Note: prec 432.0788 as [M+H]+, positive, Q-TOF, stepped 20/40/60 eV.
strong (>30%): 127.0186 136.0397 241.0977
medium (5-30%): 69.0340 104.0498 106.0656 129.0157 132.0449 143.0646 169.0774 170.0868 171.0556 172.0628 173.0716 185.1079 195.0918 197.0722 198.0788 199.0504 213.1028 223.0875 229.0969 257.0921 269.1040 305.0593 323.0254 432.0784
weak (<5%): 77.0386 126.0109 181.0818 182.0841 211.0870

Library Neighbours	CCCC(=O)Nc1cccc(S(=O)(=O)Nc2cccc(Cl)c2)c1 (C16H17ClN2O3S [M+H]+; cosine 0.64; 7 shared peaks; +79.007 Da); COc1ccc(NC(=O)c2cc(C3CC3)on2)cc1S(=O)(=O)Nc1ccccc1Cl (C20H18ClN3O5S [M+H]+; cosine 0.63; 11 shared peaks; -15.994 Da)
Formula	C20H18ClN3O4S
Fragments	305.0593 C14H13N2O4S+; 241.0977 C14H13N2O2+; 213.1028 C13H13N2O+; 136.0397 C7H6NO2+; 132.0449 C8H6NO+
Rdbe	13
Smiles	Cc1ccc(NC(=O)c2cc(C3CC3)on2)cc1S(=O)(=O)Nc1ccccc1Cl
